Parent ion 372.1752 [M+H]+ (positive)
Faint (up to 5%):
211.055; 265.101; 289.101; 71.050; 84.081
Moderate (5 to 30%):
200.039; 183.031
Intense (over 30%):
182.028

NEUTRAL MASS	371.1667
FORMULA	C20H25N3O2S
FRAGMENTS	200.039 C11H8N2S+, 182.028 C8H8NO2S+
SMILES	Cc1cccc(NC2CCN(C(=O)c3csc(C4CCCO4)n3)CC2)c1
INSTRUMENT	Bruker timsTOF Pro 2
COLLISION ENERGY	40 eV
CCS	183.4
